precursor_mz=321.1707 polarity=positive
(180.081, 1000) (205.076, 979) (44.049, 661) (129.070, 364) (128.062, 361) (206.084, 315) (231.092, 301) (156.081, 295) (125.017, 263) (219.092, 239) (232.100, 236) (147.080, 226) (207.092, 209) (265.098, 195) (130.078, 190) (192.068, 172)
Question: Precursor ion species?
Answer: [M+H]+
Question: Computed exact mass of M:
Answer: 320.1637
Question: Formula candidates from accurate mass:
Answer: C19H20N4O (-0.9 ppm), C11H22ClFN8 (-1.8 ppm), C8H22F2N6O5 (+4.5 ppm); 15 CHNOPSFCl formulas within 5 ppm
Question: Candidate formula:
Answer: C19H20N4O
Question: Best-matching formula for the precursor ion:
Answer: C19H21N4O+
Question: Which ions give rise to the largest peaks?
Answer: 232.100 C16H12N2+, 231.092 C16H11N2+, 219.092 C15H11N2+, 206.084 C14H10N2+, 205.076 C14H9N2+, 129.070 C10H9+, 128.062 C10H8+, 44.049 C2H6N+
Question: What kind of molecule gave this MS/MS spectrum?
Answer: Organoheterocyclic compounds > Piperidines > Phenylpiperidines
Question: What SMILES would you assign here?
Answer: NC(=O)c1cccc2cn(-c3ccc(C4CCCNC4)cc3)nc12
Question: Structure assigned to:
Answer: Niraparib
Question: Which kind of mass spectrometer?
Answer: Orbitrap ID-X
Question: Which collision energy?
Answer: NCE 75%
